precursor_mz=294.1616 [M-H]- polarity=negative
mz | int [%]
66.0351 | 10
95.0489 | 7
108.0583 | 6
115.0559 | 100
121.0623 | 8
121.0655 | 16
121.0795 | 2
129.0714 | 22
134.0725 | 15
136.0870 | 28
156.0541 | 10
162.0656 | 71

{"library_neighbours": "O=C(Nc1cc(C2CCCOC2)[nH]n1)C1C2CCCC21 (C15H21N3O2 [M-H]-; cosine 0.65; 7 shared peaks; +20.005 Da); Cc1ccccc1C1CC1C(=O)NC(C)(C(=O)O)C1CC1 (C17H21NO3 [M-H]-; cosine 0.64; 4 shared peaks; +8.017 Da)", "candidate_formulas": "C18H21N3O (+1.4 ppm), C17H26ClNO (-4.8 ppm), C12H23F2N3O3 (-6.3 ppm), C13H27FNO3P (-8.1 ppm), C14H27ClFNO2 (-8.7 ppm); 15 CHNOPSFCl formulas within 10 ppm", "formula": "C18H21N3O", "smiles": "O=C(Nc1[nH]nc(C2CC2)c1C)C1CC1c1ccccc1C", "name": "N-(3-cyclopropyl-4-methyl-1H-pyrazol-5-yl)-2-(2-methylphenyl)cyclopropane-1-carboxamide", "instrument": "Bruker timsTOF Pro 2", "collision_energy": "60 eV", "ccs": "181.3"}
